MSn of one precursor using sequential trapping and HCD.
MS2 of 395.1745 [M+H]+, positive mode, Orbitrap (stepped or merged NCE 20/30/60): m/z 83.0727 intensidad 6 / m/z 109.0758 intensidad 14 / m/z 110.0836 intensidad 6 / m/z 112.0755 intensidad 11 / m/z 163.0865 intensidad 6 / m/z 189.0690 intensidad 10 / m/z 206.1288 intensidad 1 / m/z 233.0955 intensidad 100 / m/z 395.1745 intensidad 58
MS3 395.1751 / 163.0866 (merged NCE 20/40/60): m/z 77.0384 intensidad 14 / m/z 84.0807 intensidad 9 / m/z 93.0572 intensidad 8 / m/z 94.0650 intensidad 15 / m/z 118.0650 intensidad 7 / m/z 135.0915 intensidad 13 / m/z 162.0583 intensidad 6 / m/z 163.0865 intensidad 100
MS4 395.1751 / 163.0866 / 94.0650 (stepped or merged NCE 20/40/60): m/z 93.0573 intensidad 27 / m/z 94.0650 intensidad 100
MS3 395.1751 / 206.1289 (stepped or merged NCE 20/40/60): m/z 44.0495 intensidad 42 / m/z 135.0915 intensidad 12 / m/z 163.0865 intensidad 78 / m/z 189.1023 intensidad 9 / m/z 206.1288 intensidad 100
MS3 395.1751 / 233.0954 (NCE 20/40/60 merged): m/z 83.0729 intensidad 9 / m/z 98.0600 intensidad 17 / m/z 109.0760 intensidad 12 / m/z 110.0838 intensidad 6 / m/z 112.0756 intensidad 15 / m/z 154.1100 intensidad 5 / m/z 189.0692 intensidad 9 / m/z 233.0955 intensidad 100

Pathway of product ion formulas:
C18H27N4O4S+, minus C9H16N2O3S gives C9H11N2O+, minus C3H3NO gives C6H8N+
C18H27N4O4S+, minus C7H11NO3S gives C11H16N3O+
C18H27N4O4S+, minus C9H10N2O gives C9H17N2O3S+
Formula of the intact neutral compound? C18H26N4O4S
Suggested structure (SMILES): Cc1nn(CCNC(=O)C2CCN(S(C)(=O)=O)CC2)c(C)c1-c1ccco1
